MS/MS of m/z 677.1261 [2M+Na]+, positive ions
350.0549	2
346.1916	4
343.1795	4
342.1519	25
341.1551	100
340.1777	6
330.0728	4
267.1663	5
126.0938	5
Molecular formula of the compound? C13H14FN3O4S
SMILES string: O=S(=O)(c1cnn(-c2ccccc2F)c1)N1CC(O)C(O)C1
Name: (3R,4S)-1-{[1-(2-fluorophenyl)-1H-pyrazol-4-yl]sulfonyl}pyrrolidine-3,4-diol
Instrument: Bruker timsTOF Pro 2
Which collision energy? 40 eV
Collision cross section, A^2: 256.7
